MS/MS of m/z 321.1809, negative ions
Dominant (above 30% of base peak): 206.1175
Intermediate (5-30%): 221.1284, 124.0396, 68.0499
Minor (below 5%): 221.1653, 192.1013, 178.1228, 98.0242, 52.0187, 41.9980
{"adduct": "[M-H]-", "neutral_mass": "322.1893", "formula": "C17H26N2O4", "diagnostic_ions": "41.9980 = cyanate", "smiles": "CCCC(C(=O)O)N1C(=O)C2CC3CCCCC3N2C(=O)C1C", "name": "Perindoprilat Lactam A", "instrument": "Orbitrap ID-X", "collision_energy": "60% (normalized)"}
